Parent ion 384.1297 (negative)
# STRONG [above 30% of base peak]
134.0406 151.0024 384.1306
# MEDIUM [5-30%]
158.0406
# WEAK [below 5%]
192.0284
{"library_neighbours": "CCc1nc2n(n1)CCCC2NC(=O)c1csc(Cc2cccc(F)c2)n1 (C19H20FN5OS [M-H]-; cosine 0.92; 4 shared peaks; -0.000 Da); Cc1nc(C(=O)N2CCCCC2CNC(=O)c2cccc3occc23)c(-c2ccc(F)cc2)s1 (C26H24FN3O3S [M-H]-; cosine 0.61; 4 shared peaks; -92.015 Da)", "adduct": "[M-H]-", "formula": "C19H20FN5OS", "groups": "amide; benzene ring; thiazole; aryl fluoride", "smiles": "CCc1nc2n(n1)CC(NC(=O)c1csc(Cc3ccc(F)cc3)n1)CC2", "instrument": "Bruker timsTOF Pro 2", "collision_energy": "stepped 20/40/60 eV", "ccs": "215.3"}
